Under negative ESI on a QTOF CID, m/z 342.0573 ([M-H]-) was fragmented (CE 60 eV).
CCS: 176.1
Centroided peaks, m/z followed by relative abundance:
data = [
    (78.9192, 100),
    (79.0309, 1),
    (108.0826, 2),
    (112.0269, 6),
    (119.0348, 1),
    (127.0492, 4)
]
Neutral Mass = 343.0644
Precursor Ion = C12H17BrN5O2-
Fragments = 78.9192 Br-
Diagnostic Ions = 78.9192 = bromide
Formula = C12H18BrN5O2
Rdbe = 6
Groups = amide, pyrimidine, aryl bromide
Smiles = CNC(=O)C(C)NC(=O)c1nc(NC(C)C)ncc1Br
